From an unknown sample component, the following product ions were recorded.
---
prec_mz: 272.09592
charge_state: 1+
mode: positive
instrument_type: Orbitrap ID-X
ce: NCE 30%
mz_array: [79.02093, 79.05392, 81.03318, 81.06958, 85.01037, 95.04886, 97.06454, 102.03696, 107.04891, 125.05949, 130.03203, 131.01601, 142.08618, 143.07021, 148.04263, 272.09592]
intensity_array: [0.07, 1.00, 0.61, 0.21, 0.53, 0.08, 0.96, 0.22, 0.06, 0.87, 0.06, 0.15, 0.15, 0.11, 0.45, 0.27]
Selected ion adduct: [M+H]+
Mass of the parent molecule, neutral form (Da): 271.0878
Parent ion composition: C12H18NO4S+
Exercise: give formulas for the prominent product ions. 148.04263 C5H10NO2S+, 125.05949 C7H9O2+, 102.03696 C4H8NS+, 97.06454 C6H9O+, 85.01037 C4H5S+, 81.06958 C6H9+, 81.03318 C5H5O+, 79.05392 C6H7+
Interpret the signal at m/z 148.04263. C5H10NO2S+
To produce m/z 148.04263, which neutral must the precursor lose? C7H8O2
Provide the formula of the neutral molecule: C12H17NO4S
Index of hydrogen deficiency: 5
Substructures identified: carboxylic acid, amide, thioether
Identify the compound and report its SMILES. O=C(O)C1CC(NC(=O)C2CC3CCC2O3)CS1
